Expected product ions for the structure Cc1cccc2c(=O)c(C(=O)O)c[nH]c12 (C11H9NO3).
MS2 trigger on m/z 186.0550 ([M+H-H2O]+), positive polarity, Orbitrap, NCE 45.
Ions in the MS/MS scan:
MZ <- c(95.049, 103.054, 130.065, 142.065, 158.060)
ab <- c(11, 51, 100, 17, 21)
annotation <- c(NA, NA, "C9H8N+", "C10H8N+", "C10H8NO+")
